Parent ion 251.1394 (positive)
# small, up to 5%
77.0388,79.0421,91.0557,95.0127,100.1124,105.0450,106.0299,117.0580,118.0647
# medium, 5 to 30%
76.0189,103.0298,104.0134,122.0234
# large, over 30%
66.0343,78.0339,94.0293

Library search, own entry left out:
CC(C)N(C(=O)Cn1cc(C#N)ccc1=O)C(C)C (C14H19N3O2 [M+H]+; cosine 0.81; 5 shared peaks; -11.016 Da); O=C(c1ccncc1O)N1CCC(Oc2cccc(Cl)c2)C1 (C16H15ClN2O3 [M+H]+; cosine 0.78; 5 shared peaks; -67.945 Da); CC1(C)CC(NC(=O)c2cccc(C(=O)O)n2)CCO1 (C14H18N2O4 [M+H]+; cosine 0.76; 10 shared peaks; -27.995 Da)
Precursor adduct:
[M+H]+
Which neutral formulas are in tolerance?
C13H18N2O3 (+1.5 ppm), C11H23O4P (-5.1 ppm), C11H15FN6 (-8.4 ppm), C13H18F4 (-9.4 ppm); 10 CHNOPSFCl formulas within 10 ppm
Candidate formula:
C13H18N2O3
What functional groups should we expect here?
carboxylic acid, amide, pyridine
In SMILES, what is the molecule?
CCCN(CCC)C(=O)c1cccc(C(=O)O)n1
Which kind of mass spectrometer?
Bruker timsTOF Pro 2
Which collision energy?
60 eV
Collision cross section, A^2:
158.6
